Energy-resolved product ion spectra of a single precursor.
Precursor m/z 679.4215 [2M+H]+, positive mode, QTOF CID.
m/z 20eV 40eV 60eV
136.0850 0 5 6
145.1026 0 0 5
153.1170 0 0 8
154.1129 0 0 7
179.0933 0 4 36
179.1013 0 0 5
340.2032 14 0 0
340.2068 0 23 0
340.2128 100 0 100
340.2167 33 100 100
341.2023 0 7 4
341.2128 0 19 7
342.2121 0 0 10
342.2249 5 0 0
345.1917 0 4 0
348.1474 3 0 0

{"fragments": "340.2128 C19H26N5O+; 179.0933 C8H11N4O+", "formula": "C19H25N5O", "smiles": "c1cccc2c1CC(C)(CNC(=O)NC1CCc3nc(C)nn3C1)C2"}
